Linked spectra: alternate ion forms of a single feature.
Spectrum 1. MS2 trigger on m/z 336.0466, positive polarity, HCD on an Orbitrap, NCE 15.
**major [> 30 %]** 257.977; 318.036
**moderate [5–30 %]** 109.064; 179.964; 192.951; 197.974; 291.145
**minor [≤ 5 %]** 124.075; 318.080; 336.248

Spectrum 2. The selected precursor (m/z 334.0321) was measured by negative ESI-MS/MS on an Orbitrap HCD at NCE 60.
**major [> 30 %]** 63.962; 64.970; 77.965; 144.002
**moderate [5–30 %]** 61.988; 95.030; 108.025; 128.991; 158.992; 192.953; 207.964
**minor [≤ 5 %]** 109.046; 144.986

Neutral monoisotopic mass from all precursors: 335.0393 from 336.0466 as [M+H]+; 335.0394 from 334.0321 as [M-H]-.
1. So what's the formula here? C13H15ClFNO4S
2. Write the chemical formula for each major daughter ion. from the [M+H]+ precursor, 318.036 C13H14ClFNO3S+; 124.075 C7H10NO+; 109.064 C7H9O+
3. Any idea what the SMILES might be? O=C(O)CCC1CCCN1S(=O)(=O)c1cc(F)ccc1Cl
